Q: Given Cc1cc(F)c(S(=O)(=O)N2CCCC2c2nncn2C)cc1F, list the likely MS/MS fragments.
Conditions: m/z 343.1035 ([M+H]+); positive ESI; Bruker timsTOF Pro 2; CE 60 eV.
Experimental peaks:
84.056(4%) [C3H6N3+]|95.030(5%)|101.021(13%)|107.030(10%)|115.036(17%) [C6H5F2+]|127.036(100%) [C7H5F2+]|143.031(21%)|155.043(7%)|190.998(5%) [C7H5F2O2S+]
